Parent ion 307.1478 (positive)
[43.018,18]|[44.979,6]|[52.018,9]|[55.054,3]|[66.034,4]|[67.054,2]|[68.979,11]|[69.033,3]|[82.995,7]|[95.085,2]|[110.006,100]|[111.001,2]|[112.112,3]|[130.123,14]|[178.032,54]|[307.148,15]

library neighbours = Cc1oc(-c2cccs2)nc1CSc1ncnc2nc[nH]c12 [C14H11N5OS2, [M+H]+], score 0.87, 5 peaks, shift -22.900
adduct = [M+H]+
neutral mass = 306.1402
formula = C16H22N2O2S
precursor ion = C16H23N2O2S+
fragments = 178.032 C9H8NOS+, 130.123 C7H16NO+, 82.995 C4H3S+, 52.018 C3H2N+, 43.018 C2H3O+
smiles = Cc1oc(-c2cccs2)nc1CN1CCCC(CCO)C1
instrument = Orbitrap ID-X, MSn scans merged into one pseudo-MS2
collision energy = stepped or merged NCE 20/30/40/60
